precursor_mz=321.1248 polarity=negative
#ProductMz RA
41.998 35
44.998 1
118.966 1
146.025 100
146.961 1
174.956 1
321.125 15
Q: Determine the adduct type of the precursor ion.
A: [M-H]-
Q: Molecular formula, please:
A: C19H18N2O3
Q: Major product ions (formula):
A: 146.025 C8H4NO2-, 41.998 CNO-
Q: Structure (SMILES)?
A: C(C)(C)(C)c1ccc(C(=O)NN2C(=O)c3ccccc3C2=O)cc1
Q: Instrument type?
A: Orbitrap ID-X, MSn scans merged into one pseudo-MS2
Q: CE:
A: NCE 20/40/45/60 merged
